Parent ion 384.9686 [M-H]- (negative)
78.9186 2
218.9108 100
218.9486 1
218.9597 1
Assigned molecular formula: C14H15BrN2O2S2. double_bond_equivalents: 8. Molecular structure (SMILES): CC(C)C(=NNS(=O)(=O)c1ccc(Br)cc1)c1cccs1. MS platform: Orbitrap ID-X. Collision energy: NCE 20%.
